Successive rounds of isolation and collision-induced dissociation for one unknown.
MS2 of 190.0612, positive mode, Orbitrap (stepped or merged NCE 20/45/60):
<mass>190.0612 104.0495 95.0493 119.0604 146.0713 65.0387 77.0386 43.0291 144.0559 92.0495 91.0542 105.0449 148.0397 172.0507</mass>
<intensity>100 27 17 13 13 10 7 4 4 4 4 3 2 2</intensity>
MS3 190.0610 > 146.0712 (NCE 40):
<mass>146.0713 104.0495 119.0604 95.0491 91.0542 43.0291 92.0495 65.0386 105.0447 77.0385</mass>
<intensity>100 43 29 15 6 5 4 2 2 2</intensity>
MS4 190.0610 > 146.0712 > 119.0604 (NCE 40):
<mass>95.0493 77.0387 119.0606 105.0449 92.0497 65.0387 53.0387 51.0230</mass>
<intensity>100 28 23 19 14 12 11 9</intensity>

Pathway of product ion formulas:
C9H8N3O2+ -(CO2)-> C8H8N3+ -(CHN)-> C7H7N2+
Question: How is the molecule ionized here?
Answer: [M+H]+
Question: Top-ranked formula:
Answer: C9H7N3O2
Question: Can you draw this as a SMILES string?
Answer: O=C(O)c1ccc(-c2ncn[nH]2)cc1
